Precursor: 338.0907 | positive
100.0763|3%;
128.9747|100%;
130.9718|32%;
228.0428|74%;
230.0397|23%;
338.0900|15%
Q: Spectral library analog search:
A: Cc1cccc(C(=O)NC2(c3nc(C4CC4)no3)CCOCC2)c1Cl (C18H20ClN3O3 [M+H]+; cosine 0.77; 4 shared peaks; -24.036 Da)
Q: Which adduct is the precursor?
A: [M+H]+
Q: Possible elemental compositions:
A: C10H19ClF3N3O2S (-1.3 ppm), C15H16ClN3O4 (+1.5 ppm), C16H12ClN7 (-2.5 ppm); 84 CHNOPSFCl formulas within 10 ppm
Q: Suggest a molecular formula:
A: C15H16ClN3O4
Q: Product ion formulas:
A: 228.0428 C10H11ClNO3+, 128.9747 C5H2ClO2+
Q: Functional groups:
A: amide; morpholine; furan; aryl chloride
Q: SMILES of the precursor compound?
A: CC1OCCN(C(=O)c2ccoc2Cl)C1c1nc(C2CC2)no1
Q: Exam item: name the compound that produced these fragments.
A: (2R,3S)-4-(2-chlorofuran-3-carbonyl)-3-(3-cyclopropyl-1,2,4-oxadiazol-5-yl)-2-methylmorpholine
Q: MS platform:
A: Bruker timsTOF Pro 2
Q: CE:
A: 20 eV
Q: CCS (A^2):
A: 171.9
